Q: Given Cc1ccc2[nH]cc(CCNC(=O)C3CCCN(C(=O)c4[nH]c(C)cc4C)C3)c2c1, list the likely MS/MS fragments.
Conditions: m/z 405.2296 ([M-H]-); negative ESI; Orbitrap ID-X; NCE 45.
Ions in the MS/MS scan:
big peaks [>30%]: 41.998 [CNO-]	137.072 [C7H9N2O-]	284.177 [C17H22N3O-]. mid-size peaks [5-30%]: 94.066 [C6H8N-]	110.061 [C6H8NO-]	127.087 [C6H11N2O-]	267.150 [C17H19N2O-]	310.157 [C18H20N3O2-].
